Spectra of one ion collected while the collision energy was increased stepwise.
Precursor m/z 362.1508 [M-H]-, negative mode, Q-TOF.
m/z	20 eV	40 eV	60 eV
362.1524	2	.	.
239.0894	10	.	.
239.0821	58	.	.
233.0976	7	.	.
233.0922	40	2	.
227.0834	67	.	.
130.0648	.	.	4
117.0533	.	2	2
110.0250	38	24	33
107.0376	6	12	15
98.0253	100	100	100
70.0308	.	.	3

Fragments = 239.0821 C14H11N2O2-; 233.0922 C12H13N2O3-; 227.0834 C13H11N2O2-; 110.0250 C5H4NO2-; 107.0376 C6H5NO-; 98.0253 C4H4NO2-
Formula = C21H21N3O3
Name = N-[(1H-indol-2-yl)methyl]-1-(2-methoxyphenyl)-5-oxopyrrolidine-3-carboxamide
Smiles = COc1ccccc1N1CC(C(=O)NCc2cc3ccccc3[nH]2)CC1=O
